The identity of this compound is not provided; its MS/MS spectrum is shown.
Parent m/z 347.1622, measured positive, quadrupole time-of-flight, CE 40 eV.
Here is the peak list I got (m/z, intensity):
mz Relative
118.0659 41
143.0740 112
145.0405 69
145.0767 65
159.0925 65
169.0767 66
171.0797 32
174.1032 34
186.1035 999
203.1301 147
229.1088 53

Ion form [M+H]+; neutral M computed as 347.1622 - 1.0073 = 346.1549.
Mass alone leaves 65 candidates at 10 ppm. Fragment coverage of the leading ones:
C16H19FN6O2 -1.2 ppm, 100%
C19H18N6O +2.1 ppm, 100%
C17H23N4O2P -2.7 ppm, 100%
Fragment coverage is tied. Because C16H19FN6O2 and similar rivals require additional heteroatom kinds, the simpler C19H18N6O is chosen (+2.1 ppm; RDBE 14).
Assigned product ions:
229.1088 C12H13N4O+, loss of C7H6N2
203.1301 C11H15N4+, loss of C8H4N2O
186.1035 C11H12N3+, loss of C8H7N3O
174.1032 C10H12N3+, loss of C9H7N3O
169.0767 C11H9N2+, loss of C8H10N4O
145.0405 C8H5N2O+, loss of C11H14N4
Cleaved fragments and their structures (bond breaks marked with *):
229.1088 *C(=O)NCc1ccc(-n2nc(C)cc2C)nc1
203.1301 *NCc1ccc(-n2nc(C)cc2C)nc1
186.1035 *Cc1ccc(-n2nc(C)cc2C)nc1
174.1032 *c1ccc(-n2nc(C)cc2C)nc1
This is N-{[6-(3,5-dimethyl-1H-pyrazol-1-yl)pyridin-3-yl]methyl}-1H-indazole-3-carboxamide (C19H18N6O): Cc1cc(C)n(-c2ccc(CNC(=O)c3n[nH]c4ccccc34)cn2)n1
